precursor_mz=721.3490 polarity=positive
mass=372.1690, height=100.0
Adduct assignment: [2M+Na]+
Which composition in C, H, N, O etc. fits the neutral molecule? C21H23N3O2
Report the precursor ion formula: C42H46N6NaO4+
Which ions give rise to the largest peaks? 372.1690 C21H23N3NaO2+
Which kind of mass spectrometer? Bruker timsTOF Pro 2
CE: stepped 20/40/60 eV
CCS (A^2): 264.1
